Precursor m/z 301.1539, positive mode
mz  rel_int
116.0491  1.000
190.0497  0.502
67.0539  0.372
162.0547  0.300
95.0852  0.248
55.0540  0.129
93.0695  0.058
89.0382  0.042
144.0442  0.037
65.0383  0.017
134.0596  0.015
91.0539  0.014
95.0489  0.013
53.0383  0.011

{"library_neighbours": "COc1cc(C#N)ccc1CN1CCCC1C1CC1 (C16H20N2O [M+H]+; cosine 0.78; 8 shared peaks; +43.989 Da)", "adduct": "[M+H]+", "candidate_formulas": "C11H21N6O2P (+0.9 ppm), C17H20N2O3 (-2.6 ppm), C17H23ClF2 (+3.3 ppm), C10H25FN4OS2 (+4.1 ppm), C11H25ClN2O5 (+4.7 ppm); 15 CHNOPSFCl formulas within 5 ppm", "formula": "C17H20N2O3", "groups": "amide; alcohol; benzene ring", "smiles": "O=C(NC1CCC(CO)CC1)c1coc(-c2ccccc2)n1", "instrument": "Orbitrap ID-X", "collision_energy": "NCE 60"}
